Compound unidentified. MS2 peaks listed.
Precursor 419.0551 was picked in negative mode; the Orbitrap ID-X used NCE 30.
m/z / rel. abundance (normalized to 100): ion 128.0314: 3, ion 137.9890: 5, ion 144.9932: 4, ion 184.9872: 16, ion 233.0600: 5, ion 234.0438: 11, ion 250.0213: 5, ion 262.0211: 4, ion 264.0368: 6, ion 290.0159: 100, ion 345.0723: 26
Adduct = [M-H]-
Formula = C19H15ClF2N4OS
Smiles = O=C(CSc1cc(NCc2ccc(Cl)cc2)ncn1)Nc1cc(F)ccc1F
